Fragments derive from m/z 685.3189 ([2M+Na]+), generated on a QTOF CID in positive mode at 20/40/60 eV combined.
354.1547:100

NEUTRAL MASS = 331.1644
FORMULA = C16H21N5O3
